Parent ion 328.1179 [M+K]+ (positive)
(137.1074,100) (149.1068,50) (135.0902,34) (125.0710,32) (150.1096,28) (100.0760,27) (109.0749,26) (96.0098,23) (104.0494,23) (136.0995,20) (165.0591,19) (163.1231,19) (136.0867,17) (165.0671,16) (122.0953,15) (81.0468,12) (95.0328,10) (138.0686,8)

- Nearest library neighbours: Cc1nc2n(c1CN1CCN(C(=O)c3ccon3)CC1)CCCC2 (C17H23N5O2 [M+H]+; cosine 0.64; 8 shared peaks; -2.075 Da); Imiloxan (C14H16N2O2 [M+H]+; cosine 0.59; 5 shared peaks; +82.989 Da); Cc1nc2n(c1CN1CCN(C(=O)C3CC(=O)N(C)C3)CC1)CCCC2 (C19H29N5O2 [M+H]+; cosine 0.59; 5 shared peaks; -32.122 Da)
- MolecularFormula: C14H19N5O2
- The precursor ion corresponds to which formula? C14H19KN5O2+
- Exercise: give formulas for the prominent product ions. 149.1068 C9H13N2+; 137.1074 C8H13N2+; 135.0902 C8H11N2+; 125.0710 C6H9N2O+; 100.0760 C5H10NO+
- Identify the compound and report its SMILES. O=C1NCC(C(=O)N2CCN(Cc3ccccn3)CC2)N1
- Putative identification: 4-{4-[(pyridin-2-yl)methyl]piperazine-1-carbonyl}imidazolidin-2-one
- Instrument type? Bruker timsTOF Pro 2
- Collision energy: 60 eV
- CCS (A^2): 177.4
